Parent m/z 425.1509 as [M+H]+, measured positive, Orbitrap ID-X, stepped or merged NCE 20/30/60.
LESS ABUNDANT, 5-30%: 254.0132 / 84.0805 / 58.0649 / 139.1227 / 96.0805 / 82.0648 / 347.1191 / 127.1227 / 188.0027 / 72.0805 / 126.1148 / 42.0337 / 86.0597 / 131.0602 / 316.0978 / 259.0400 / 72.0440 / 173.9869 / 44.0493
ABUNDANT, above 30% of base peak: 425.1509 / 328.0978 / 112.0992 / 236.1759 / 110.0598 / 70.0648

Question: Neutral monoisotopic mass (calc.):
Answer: 424.1433
Question: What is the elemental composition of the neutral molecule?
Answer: C20H26Cl2N4O2
Question: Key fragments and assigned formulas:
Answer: 328.0978 C15H20Cl2N3O+; 254.0132 C12H10Cl2NO+; 236.1759 C13H22N3O+; 112.0992 C6H12N2+; 110.0598 C6H8NO+; 84.0805 C5H10N+; 70.0648 C4H8N+; 58.0649 C3H8N+
Question: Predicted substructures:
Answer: amide; tertiary amine; benzene ring; aryl chloride
Question: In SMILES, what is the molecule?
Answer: Cc1nc(CN2CCCN(C(C)C(=O)Nc3cccc(Cl)c3Cl)CC2)oc1C
